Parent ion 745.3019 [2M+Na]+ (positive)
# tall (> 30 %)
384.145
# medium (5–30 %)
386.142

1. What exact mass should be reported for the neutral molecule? 361.1557
2. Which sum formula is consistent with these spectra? C19H24ClN3O2
3. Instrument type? Bruker timsTOF Pro 2
4. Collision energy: 60 eV
5. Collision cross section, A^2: 266.3
